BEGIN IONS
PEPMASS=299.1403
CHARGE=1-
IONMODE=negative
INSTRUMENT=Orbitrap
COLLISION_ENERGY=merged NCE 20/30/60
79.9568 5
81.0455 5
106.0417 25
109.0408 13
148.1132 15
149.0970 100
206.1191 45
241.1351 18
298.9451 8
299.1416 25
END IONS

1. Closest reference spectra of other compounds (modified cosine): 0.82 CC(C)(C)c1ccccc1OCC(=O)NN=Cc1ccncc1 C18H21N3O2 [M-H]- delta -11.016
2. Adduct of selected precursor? [M-H]-
3. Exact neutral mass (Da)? 300.1474
4. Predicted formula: C17H20N2O3
5. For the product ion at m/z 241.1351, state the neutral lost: C2H2O2
6. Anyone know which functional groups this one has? amide; benzene ring; furan
7. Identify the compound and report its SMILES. CCCCc1ccc(OCC(=O)NN=Cc2ccco2)cc1
